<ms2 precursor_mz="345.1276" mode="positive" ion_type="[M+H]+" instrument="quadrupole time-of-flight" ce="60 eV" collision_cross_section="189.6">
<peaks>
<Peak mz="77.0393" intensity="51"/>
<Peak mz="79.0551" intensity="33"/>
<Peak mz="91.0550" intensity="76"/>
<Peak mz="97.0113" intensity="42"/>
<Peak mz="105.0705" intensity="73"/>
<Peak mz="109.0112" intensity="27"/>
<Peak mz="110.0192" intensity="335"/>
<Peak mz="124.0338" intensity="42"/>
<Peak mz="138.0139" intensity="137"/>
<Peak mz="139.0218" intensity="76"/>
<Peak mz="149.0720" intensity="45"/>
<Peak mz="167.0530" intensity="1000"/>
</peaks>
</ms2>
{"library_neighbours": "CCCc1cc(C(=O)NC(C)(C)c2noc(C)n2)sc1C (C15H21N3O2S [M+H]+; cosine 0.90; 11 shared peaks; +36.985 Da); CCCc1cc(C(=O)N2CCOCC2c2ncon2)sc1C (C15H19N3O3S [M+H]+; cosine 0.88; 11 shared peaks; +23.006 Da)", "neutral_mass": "344.1195", "formula": "C18H20N2O3S", "rdbe": "10", "smiles": "CCCc1cc(C(=O)Nc2ccc3c(c2)NC(=O)C(C)O3)sc1C", "name": "5-methyl-N-(2-methyl-3-oxo-3,4-dihydro-2H-1,4-benzoxazin-6-yl)-4-propylthiophene-2-carboxamide"}
